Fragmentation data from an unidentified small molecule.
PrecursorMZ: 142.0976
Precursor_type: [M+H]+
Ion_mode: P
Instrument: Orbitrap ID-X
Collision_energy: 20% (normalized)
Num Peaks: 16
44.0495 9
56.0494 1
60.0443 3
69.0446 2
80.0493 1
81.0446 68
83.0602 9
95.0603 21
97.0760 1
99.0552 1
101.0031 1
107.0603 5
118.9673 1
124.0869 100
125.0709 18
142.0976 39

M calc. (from [M+H]+): 142.0976 - 1.0073 = 141.0903 Da
At 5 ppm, C6H11N3O stands as the lone formula (error +0.8 ppm, RDBE 3).
Product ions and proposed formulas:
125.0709 C6H9N2O+, loss of ammonia (H3N)
124.0869 C6H10N3+, loss of water (H2O)
95.0603 C5H7N2+, loss of CH5NO
83.0602 C4H7N2+, loss of C2H5NO
81.0446 C4H5N2+, loss of C2H7NO
Into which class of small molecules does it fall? Amines
Typical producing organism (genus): Phaseolus
The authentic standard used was L-histidinol, C6H11N3O, SMILES NC(CO)Cc1cnc[nH]1.
